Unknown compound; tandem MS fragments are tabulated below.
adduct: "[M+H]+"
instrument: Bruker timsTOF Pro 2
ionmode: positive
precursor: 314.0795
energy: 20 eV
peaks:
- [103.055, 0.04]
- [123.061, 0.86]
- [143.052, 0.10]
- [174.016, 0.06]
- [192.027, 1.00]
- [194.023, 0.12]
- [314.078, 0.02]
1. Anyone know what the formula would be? C13H16FN3OS2
2. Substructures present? aniline nitrogen, benzene ring, aryl fluoride
3. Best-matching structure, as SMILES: CC(c1ccccc1F)S(=O)Cc1nsc(N(C)C)n1
